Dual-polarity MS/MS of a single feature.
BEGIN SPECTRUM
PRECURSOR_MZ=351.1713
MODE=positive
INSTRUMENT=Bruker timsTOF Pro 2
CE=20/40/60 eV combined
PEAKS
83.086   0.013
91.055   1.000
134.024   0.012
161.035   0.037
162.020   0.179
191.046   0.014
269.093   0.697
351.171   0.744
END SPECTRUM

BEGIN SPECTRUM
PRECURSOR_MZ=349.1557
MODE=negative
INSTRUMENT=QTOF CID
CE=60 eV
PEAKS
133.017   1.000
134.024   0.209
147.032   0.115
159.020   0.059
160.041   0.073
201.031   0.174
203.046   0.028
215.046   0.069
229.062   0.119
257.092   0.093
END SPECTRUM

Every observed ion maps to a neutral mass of 350.1640 from 351.1713 as [M+H]+, 350.1630 from 349.1557 as [M-H]-.
1. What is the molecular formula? C21H22N2O3
2. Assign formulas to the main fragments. from the [M+H]+ precursor, 269.093 C15H13N2O3+; 162.020 C8H4NO3+; 161.035 C8H5N2O2+; 91.055 C7H7+
3. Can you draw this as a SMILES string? O=C(c1ccc2oc(=O)[nH]c2c1)N(Cc1ccccc1)C1CCCCC1
